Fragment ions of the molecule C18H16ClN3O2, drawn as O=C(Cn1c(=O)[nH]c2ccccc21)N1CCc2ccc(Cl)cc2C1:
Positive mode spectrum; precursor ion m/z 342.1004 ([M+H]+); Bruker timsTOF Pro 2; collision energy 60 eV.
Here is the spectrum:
            Ion m/z  Relative intensity
---------------------------------------
           195.1147                  33
           147.0555                 287
           133.0864                  28
           131.0606                  20
           119.0607                1000
            96.0812                  33
            92.0495                 115
            91.0539                  64
            82.0654                  46
            72.0435                  83
            65.0390                  31
Ion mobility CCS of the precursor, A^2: 181.6
